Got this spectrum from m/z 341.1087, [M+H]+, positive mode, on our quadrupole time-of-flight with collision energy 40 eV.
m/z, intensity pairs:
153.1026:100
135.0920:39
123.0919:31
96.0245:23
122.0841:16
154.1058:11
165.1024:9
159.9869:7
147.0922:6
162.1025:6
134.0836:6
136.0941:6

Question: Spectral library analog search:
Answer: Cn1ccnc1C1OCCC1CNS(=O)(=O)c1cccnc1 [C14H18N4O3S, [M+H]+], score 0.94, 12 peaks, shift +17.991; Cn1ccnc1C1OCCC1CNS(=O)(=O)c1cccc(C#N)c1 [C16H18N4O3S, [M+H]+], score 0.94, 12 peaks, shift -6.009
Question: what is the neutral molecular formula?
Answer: C14H17FN4O3S
Question: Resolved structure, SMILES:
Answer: Cn1ccnc1C1OCCC1CNS(=O)(=O)c1cncc(F)c1
